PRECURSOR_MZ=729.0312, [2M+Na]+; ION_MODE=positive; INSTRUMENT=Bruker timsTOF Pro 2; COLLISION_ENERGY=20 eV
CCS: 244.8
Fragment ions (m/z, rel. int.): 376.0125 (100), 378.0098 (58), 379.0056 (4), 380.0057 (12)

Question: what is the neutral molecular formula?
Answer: C16H13Cl2NO4
